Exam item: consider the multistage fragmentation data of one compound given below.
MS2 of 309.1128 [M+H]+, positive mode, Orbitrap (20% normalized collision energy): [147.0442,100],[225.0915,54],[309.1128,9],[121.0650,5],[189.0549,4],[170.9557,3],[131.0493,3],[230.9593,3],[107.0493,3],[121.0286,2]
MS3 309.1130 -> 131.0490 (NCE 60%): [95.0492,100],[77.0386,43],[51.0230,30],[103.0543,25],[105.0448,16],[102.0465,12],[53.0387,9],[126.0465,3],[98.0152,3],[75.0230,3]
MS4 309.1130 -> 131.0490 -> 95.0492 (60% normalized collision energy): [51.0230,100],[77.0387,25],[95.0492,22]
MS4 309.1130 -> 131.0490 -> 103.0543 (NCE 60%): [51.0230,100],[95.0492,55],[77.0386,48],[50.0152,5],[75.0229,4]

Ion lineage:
C19H17O4+ -(C10H10O3)-> C9H7O+ -(C3)-> C6H7O+
C19H17O4+ -(C10H10O3)-> C9H7O+ -(CO)-> C8H7+
1. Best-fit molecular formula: C19H16O4
2. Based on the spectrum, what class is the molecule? Diarylheptanoids / Linear diarylheptanoids
3. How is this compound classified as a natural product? Shikimates and Phenylpropanoids > Diarylheptanoids
4. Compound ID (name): Bisdemethoxycurcumin
5. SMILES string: O=C(C=Cc1ccc(O)cc1)CC(=O)C=Cc1ccc(O)cc1
6. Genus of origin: Curcuma
